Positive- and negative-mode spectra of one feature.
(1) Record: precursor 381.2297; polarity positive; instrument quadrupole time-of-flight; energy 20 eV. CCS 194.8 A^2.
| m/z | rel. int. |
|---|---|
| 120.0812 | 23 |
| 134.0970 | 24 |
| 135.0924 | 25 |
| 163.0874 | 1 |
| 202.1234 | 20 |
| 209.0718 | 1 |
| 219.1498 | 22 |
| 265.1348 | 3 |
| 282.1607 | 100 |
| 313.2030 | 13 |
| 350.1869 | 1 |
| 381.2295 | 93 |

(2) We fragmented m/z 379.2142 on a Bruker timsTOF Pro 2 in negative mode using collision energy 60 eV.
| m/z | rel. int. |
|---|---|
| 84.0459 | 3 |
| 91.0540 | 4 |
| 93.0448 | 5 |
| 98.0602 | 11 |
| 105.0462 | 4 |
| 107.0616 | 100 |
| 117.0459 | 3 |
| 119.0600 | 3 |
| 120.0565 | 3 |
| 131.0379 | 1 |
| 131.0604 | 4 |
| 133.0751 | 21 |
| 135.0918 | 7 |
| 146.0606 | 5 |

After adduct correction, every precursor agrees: 380.2224 from 381.2297 as [M+H]+; 380.2215 from 379.2142 as [M-H]-.
FORMULA: C22H28N4O2
FRAGMENTS: from the [M-H]- precursor, 146.0606 C9H8NO-, 135.0918 C8H11N2-, 107.0616 C6H7N2-, 98.0602 C5H8NO-, 93.0448 C5H5N2-
SMILES: CC1CCc2n[nH]cc2C1C(=O)NCc1ccccc1CN(C)C(=O)C1CC1
